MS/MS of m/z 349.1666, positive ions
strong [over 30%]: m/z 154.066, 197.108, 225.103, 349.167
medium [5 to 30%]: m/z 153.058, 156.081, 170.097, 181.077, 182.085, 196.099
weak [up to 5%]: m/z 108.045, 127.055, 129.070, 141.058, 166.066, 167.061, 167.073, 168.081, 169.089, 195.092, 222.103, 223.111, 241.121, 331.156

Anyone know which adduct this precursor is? [M+H]+
Formula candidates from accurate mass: C14H25ClF4N2O (+0.5 ppm), C20H20N4O2 (+2.0 ppm), C19H25ClN2O2 (-3.3 ppm); 63 CHNOPSFCl formulas within 10 ppm
Formula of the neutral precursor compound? C20H20N4O2
Can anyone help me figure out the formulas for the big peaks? 225.103 C14H13N2O+, 197.108 C13H13N2+, 154.066 C11H8N+
What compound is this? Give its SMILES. CN(C)c1ccc(-c2cncc(C(=O)NCc3cccc(=O)[nH]3)c2)cc1
MS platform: Bruker timsTOF Pro 2
CE: stepped 20/40/60 eV
Collision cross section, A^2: 193.2
